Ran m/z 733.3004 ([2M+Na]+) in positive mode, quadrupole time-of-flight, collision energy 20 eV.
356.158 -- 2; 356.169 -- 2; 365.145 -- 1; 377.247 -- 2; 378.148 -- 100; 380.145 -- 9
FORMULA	C16H25N3O4S
